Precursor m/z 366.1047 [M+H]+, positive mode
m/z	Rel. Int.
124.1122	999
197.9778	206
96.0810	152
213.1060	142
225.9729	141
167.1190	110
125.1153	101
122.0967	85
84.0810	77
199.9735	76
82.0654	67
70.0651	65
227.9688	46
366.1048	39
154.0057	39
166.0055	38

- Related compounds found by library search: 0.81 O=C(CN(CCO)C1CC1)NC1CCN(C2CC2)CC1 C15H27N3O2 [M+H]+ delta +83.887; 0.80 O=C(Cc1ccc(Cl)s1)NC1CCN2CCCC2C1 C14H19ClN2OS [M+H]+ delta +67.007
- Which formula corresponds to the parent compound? C17H20ClN3O2S
- Give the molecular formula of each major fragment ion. 225.9729 C9H5ClNO2S+; 213.1060 C10H17N2OS+; 197.9778 C8H5ClNOS+; 124.1122 C8H14N+; 96.0810 C6H10N+
- SMILES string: O=C(CSc1nc2cc(Cl)ccc2o1)NC1CCN(C2CC2)CC1
- What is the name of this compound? 2-[(5-chloro-1,3-benzoxazol-2-yl)sulfanyl]-N-(1-cyclopropylpiperidin-4-yl)acetamide
- MS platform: Bruker timsTOF Pro 2
- CE: 40 eV
- Collision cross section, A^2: 187.0
